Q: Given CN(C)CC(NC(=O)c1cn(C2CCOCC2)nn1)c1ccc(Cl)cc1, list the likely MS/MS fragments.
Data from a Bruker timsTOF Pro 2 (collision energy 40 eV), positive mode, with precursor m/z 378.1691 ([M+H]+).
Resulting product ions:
85.066 = 3
91.055 = 2
96.019 = 2
139.032 = 5
146.097 = 10
147.105 = 31
154.042 = 13
155.027 = 2
167.050 = 9
180.077 = 7
182.074 = 100
221.048 = 6
333.113 = 3
CCS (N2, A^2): 201.5
